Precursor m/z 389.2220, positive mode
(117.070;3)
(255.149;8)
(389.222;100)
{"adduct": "[M+H]+", "formula": "C25H28N2O2", "fragments": "255.149 C16H19N2O+", "smiles": "c1ccc(CC2COC(C3(C4=NC(Cc5ccccc5)CO4)CCCC3)=N2)cc1", "instrument": "Orbitrap ID-X", "collision_energy": "NCE 20%"}
